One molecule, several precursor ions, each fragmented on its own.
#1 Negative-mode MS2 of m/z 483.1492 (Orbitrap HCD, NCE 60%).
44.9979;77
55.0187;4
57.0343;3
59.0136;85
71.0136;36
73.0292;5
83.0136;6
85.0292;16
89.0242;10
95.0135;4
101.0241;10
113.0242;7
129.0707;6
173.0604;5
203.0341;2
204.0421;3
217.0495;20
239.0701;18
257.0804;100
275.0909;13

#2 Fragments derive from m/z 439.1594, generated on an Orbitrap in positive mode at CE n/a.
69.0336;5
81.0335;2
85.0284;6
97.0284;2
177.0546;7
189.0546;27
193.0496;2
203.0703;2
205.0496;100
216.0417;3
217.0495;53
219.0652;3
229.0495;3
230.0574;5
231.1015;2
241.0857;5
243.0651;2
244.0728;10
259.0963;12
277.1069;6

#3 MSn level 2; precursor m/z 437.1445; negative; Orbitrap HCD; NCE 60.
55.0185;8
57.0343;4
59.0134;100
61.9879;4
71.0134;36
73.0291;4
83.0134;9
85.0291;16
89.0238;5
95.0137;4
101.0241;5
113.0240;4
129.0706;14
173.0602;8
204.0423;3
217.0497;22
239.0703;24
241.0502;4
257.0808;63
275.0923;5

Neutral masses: 438.1510 from 483.1492 as [M+HCOO]-; 438.1521 from 439.1594 as [M+H]+; 438.1518 from 437.1445 as [M-H]-.
Which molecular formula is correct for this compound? C21H26O10
Major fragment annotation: from the [M-H]- precursor, 257.0808 C15H13O4-, 239.0703 C15H11O3-, 217.0497 C12H9O4-, 71.0134 C3H3O2-, 59.0134 C2H3O2-
Structural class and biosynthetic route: Polyketides > Chromanes > Chromones
Structure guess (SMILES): Cc1cc(=O)c2c(O)c3c(cc2o1)OC(C(C)(C)OC1OC(CO)C(O)C(O)C1O)C3
Identify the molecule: Monnieriside g
Known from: Cnidium monnieri
